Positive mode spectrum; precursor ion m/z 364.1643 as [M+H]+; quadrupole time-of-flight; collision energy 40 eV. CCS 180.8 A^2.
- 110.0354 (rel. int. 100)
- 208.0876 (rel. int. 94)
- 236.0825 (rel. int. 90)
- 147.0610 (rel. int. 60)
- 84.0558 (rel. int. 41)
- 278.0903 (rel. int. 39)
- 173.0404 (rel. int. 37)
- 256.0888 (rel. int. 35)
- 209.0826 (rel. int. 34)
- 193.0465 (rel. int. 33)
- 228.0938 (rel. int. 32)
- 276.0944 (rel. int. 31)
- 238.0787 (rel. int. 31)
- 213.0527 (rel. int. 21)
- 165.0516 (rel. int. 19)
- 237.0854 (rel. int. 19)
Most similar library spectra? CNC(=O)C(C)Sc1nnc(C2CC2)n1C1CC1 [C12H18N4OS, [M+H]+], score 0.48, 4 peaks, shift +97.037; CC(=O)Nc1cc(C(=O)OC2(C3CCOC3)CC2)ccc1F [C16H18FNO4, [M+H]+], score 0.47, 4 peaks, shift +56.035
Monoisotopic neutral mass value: 363.1558
Formula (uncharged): C19H20F3N3O
Propose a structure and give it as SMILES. O=C(Nc1ccnn1C1CCCC1)C1CC1c1ccccc1C(F)(F)F
